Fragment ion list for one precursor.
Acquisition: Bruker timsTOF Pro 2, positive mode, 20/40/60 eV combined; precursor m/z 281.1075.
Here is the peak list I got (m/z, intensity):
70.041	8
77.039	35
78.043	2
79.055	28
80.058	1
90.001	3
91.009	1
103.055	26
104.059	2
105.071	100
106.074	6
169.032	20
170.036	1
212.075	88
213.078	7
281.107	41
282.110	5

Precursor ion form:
[M+H]+
Ion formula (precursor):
C12H17N4O2S+
What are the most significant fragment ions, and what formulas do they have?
212.075 C10H14NO2S+; 105.071 C8H9+; 77.039 C6H5+
What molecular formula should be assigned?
C12H16N4O2S
Compute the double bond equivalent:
7
What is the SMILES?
n1(CCNS(=O)(=O)c2ccccc2CC)cnnc1
